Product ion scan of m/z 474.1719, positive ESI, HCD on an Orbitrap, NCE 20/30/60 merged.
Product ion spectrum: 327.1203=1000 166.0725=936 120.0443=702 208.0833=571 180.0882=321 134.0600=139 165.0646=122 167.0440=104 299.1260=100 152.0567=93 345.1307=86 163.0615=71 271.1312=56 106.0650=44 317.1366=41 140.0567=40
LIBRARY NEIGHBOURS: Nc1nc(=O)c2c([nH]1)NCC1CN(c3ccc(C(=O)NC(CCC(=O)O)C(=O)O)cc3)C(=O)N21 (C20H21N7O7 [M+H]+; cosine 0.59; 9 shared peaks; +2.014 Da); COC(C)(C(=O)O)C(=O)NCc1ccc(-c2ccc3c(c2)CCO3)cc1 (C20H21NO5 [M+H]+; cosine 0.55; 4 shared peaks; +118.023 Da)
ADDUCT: [M+H]+
CANDIDATE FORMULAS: C21H32NO7PS (+1.9 ppm), C20H25F6NO5 (+2.0 ppm), C20H23N7O7 (-2.7 ppm); 128 CHNOPSFCl formulas within 5 ppm
FORMULA: C20H23N7O7
FRAGMENTS: 327.1203 C15H15N6O3+; 299.1260 C14H15N6O2+; 208.0833 C8H10N5O2+; 180.0882 C7H10N5O+; 166.0725 C6H8N5O+; 165.0646 C6H7N5O+; 134.0600 C8H8NO+; 120.0443 C7H6NO+
NP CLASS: Alkaloids > Pseudoalkaloids
SMILES: Nc1nc(=O)c2c([nH]1)NCC(CNc1ccc(C(=O)NC(CCC(=O)O)C(=O)O)cc1)N2C=O
NAME: Calcium levofolinate
